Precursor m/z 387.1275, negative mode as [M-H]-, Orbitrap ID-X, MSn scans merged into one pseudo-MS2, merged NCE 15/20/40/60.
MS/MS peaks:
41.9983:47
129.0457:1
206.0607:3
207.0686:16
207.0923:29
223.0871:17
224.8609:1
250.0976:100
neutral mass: 388.1336
formula: C22H17FN4O2
smiles: N(C(=O)Nc1ccccc1F)C1N=C(c2ccccc2)c2ccccc2NC1=O
